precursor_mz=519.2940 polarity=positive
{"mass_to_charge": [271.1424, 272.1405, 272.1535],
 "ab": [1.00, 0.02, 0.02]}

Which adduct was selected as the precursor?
[2M+Na]+
Based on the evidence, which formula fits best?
C14H20N2O2
Best-matching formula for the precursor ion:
C28H40N4NaO4+
MS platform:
Bruker timsTOF Pro 2
Energy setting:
stepped 20/40/60 eV
CCS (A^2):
235.1
